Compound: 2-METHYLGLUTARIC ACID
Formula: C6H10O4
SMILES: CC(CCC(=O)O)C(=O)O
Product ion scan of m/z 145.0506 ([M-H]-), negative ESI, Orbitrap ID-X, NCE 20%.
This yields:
high (above 30% of base peak): 101.0604 [C5H9O2-]
mid (5-30%): 83.0498 [C5H7O-],127.0395 [C6H7O3-],145.0502 [C6H9O4-]
